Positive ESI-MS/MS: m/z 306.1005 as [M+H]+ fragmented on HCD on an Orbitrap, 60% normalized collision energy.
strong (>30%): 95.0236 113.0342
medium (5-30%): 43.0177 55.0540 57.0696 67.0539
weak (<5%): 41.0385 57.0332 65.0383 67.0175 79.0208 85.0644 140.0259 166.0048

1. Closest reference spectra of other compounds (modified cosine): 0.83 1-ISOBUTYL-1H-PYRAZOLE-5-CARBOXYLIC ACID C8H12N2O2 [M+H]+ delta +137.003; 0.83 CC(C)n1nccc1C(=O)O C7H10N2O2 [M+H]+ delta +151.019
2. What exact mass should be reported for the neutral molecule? 305.0931
3. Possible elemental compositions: C15H16ClN3O2 (+0.4 ppm), C12H20Cl2F3N (+2.4 ppm), C7H20ClN5O4S (+2.5 ppm); 22 CHNOPSFCl formulas within 5 ppm
4. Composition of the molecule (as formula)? C15H16ClN3O2
5. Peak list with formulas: 95.0236 C4H3N2O+, 67.0539 C5H7+, 43.0177 C2H3O+
6. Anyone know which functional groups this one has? amide, benzene ring, pyrazole, aryl chloride
7. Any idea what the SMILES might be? O=C(Nc1cccc(Cl)c1)c1ccnn1C1CCOCC1
